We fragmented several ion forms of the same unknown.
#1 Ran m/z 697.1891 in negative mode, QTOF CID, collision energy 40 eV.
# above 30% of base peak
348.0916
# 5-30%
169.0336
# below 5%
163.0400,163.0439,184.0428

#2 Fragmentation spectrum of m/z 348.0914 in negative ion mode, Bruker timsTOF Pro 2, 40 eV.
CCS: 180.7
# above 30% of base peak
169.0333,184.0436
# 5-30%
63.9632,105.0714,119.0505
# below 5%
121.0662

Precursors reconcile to 349.0982 from 697.1891 as [2M-H]-; 349.0987 from 348.0914 as [M-H]-.
Best-fit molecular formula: C17H19NO5S. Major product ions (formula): from the [2M-H]- precursor, 348.0916 C17H18NO5S-; 169.0336 C8H9O2S-. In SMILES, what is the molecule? CCc1ccccc1S(=O)(=O)NC(Cc1ccc(O)cc1)C(=O)O.
